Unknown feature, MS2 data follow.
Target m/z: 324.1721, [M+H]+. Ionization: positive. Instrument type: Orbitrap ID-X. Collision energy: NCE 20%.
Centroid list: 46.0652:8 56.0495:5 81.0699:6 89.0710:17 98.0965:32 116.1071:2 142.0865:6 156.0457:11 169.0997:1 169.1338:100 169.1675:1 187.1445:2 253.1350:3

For [M+H]+ the neutral molecule weighs 324.1721 - 1.0073 = 323.1648.
Filtering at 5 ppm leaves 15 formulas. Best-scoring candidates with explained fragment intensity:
C16H22FN3O3 +0.9 ppm, 99%
C9H22FN9OS -1.2 ppm, 99%
C11H23ClFN7O +3.6 ppm, 95%
C10H23FN7O2P +4.1 ppm, 99%
C19H21N3O2 +4.5 ppm, 92%
Equal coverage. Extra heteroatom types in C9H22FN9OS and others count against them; C16H22FN3O3 stands (+0.9 ppm, RDBE 7).
Fragment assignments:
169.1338 C9H17N2O+, loss of C7H6FNO2
156.0457 C7H7FNO2+, loss of C9H16N2O
142.0865 C7H12NO2+, loss of C9H11FN2O
98.0965 C6H12N+, loss of C10H11FN2O3
89.0710 C3H9N2O+, loss of C13H14FNO2
81.0699 C6H9+, loss of C10H14FN3O3
56.0495 C3H6N+, loss of C13H17FN2O3
46.0652 C2H8N+, loss of C14H15FN2O3
These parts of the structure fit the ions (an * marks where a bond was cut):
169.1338 *C1CCCC(NC(=O)NCC)C1
156.0457 *OC(=O)Nc1ccc(F)cc1
98.0965 *NC1CCCC(*)C1
89.0710 *NC(=O)NCC
ID: C1(OC(=O)Nc2ccc(F)cc2)CCCC(NC(=O)NCC)C1  FORMULA: C16H22FN3O3
